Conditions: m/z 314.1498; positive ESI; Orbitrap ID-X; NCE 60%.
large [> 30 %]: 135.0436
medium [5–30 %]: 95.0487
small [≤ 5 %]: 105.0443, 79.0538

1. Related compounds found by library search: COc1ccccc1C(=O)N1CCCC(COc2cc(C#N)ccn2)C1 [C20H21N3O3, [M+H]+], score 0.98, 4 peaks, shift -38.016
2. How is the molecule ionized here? [M+H]+
3. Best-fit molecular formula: C17H19N3O3
4. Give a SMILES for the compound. N(CCCNC(=O)c1ccccc1OC)C(=O)c1ccccn1
